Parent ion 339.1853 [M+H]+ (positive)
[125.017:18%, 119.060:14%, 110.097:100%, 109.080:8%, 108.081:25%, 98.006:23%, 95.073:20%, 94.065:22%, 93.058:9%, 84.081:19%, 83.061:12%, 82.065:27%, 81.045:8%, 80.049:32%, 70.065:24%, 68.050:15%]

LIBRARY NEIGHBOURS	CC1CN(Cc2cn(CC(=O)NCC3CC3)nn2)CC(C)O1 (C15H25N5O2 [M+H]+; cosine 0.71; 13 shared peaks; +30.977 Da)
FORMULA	C16H26N4O2S
RDBE	6
SMILES	CCn1cc(S(=O)(=O)N(C)C2CCN(C3CC3)C2)c(C2CC2)n1
INSTRUMENT	Bruker timsTOF Pro 2
COLLISION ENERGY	60 eV
CCS	178.9
